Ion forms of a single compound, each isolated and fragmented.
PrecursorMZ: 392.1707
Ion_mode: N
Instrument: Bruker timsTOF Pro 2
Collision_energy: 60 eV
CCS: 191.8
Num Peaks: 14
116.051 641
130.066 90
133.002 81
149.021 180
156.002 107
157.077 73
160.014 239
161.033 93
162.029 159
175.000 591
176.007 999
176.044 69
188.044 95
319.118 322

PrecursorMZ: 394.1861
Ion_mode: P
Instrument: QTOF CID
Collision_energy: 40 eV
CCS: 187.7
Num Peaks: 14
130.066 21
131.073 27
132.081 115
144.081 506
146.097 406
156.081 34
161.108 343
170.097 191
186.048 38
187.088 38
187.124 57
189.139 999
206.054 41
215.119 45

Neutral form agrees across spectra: 393.1780 from 392.1707 as [M-H]-; 393.1788 from 394.1861 as [M+H]+.
Q: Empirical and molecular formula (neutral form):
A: C19H22F3N5O
Q: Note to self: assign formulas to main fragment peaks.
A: from the [M-H]- precursor, 319.118 C16H14F3N4-; 176.007 C5HF3N3O-; 162.029 C5H3F3N3-; 160.014 C5HF3N3-; 116.051 C8H6N-
Q: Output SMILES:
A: CCn1ncc(NC(=O)N2CCCN3c4ccccc4CC3C2)c1C(F)(F)F
